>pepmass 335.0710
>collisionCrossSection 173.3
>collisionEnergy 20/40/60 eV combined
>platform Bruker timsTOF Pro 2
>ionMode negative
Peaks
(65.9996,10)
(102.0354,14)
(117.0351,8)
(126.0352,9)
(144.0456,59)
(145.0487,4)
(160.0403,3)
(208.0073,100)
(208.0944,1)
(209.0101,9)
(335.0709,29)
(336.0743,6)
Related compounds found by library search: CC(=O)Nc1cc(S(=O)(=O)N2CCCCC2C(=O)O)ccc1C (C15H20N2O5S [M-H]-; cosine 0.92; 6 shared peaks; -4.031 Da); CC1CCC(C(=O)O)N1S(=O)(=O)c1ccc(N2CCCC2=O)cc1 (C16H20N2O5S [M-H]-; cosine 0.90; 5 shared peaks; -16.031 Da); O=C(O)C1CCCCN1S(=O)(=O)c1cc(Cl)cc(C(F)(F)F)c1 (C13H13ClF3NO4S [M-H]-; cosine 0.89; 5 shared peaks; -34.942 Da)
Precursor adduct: [M-H]-
Which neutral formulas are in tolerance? C15H16N2O5S (+0.8 ppm), C11H20F3O4PS (+3.2 ppm), C10H17ClN6O3S (+3.4 ppm), C15H19ClF2O2S (+6.1 ppm), C13H13FN6O2S (-6.5 ppm); 102 CHNOPSFCl formulas within 10 ppm
What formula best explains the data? C15H16N2O5S
Give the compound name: 1-[2-(1,2-oxazol-5-yl)benzenesulfonyl]piperidine-2-carboxylic acid
2D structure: O=C(O)C1CCCCN1S(=O)(=O)c1ccccc1-c1ccno1
